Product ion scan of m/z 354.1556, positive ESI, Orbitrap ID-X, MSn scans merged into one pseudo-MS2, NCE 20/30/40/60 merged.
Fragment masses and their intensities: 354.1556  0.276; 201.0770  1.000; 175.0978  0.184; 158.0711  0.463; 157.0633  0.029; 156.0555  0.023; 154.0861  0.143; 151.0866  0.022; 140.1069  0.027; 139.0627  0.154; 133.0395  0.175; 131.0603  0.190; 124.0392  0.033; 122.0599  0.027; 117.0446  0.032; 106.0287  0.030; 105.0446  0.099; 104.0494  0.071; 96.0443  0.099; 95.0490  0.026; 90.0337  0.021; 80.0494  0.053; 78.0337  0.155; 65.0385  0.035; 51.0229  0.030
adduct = [M+H]+
formula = C18H19N5O3
groups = methoxy; urea; benzene ring; pyridine; imidazole
smiles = COc1ccc(OC)c(NC(=O)NCc2cccnc2-n2ccnc2)c1
